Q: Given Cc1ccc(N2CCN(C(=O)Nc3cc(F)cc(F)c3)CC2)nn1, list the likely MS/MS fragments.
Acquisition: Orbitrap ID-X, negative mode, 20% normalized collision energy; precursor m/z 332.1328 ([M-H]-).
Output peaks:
S, > 30 %: m/z 128.0309 [C6H4F2N-] 177.1136 [C9H13N4-] 332.1316 [C16H16F2N5O-]
M, 5–30 %: m/z 108.0561 [C5H6N3-]
W, ≤ 5 %: m/z 254.1284
